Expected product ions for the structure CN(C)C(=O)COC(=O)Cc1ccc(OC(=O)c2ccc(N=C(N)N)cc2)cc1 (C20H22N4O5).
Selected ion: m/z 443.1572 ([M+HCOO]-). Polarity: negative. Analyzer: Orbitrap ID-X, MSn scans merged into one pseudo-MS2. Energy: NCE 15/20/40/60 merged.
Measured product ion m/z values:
44.9978 14
86.0606 18
106.0419 40
123.0447 14
236.0918 20
294.0873 42
355.1285 16
397.1502 100
